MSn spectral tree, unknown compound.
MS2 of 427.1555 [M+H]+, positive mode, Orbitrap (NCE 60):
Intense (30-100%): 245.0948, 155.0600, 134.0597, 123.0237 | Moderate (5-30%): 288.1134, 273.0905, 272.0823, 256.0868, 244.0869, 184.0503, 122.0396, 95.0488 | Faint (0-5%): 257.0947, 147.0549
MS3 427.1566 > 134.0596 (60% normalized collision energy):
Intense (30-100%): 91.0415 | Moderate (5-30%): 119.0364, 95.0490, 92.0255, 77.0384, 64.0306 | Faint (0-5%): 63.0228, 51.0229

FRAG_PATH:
C25H20FN4O2+ -(C17H12FN3O)-> C8H8NO+
formula	C25H19FN4O2
smiles	COc1ccc(C2=NN(C(=O)c3ccccc3F)C(c3ccc4nccnc4c3)C2)cc1
